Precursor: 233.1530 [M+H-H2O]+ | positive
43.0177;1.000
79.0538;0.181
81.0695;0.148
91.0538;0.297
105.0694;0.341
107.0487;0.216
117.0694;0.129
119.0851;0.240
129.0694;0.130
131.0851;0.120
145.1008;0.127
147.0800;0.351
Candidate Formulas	C10H23ClN4O (+1.0 ppm), C9H23N4O2P (+1.7 ppm), C15H22O3 (-2.4 ppm), C8H19FN6O2 (+3.7 ppm); 5 CHNOPSFCl formulas within 5 ppm
Formula	C15H22O3
Class	Lipids and lipid-like molecules / Prenol lipids
Np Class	Terpenoids > Sesquiterpenoids
Smiles	CC1=CC(=O)C(=C(C)C)CC2(O)C1CCC2(C)O
Name	Procurcumadiol
Main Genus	Curcuma
Instrument	Orbitrap ID-X
Collision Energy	NCE 60
